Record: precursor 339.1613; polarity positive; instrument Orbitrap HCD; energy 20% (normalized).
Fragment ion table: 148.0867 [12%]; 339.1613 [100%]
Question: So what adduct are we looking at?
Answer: [M+H]+
Question: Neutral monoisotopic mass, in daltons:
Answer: 338.1543
Question: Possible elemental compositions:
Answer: C12H27N4O3PS (-0.4 ppm), C19H19FN4O (-0.8 ppm), C12H16F2N10 (+3.8 ppm); 24 CHNOPSFCl formulas within 5 ppm
Question: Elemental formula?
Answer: C19H19FN4O
Question: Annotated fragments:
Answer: 148.0867 C8H10N3+
Question: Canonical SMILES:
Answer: Cc1cc(C(=O)N2CCc3cc(F)cc(C)c3C2)c2c(C)[nH]nc2n1
